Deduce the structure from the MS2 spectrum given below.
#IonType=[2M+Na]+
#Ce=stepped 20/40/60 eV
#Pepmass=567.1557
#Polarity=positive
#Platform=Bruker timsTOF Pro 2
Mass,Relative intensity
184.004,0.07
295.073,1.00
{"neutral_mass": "272.0831", "formula": "C11H16N2O4S", "rdbe": "5", "groups": "carboxylic acid, amide, lactam, thioether, pyrrolidine", "smiles": "CC1(C(=O)O)CCCN1C(=O)CN1CSCC1=O"}
